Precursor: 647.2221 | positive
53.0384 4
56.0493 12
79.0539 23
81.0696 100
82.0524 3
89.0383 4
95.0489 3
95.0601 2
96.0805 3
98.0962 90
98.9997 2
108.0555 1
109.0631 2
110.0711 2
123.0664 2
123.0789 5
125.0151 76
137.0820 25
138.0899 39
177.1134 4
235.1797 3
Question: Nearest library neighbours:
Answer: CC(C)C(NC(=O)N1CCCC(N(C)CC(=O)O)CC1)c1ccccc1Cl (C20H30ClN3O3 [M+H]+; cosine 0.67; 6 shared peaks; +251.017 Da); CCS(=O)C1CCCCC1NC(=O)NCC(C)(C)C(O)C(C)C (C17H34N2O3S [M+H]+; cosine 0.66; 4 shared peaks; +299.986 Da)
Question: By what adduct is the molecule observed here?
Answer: [M+H]+
Question: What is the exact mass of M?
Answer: 646.2163
Question: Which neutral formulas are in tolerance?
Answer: C30H39ClN6O4S2 (-2.2 ppm), C33H35ClN6O4S (+3.0 ppm), C21H44ClN2O16P (+4.8 ppm); 504 CHNOPSFCl formulas within 5 ppm
Question: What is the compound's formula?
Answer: C30H39ClN6O4S2
Question: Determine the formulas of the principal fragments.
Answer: 138.0899 C6H10N4+, 137.0820 C6H9N4+, 125.0151 C7H6Cl+, 98.0962 C6H12N+, 81.0696 C6H9+
Question: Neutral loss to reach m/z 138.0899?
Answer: C24H30ClN2O4S2
Question: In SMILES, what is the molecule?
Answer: CNc1nccc(CN(C2CCC(N)CC2)S(=O)(=O)c2ccc(S(=O)(=O)N(Cc3ccc(Cl)cc3)C3CCCC3)cc2)n1
Question: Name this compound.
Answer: Deltasonamide 2
Question: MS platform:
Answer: Orbitrap ID-X
Question: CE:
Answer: 60% (normalized)
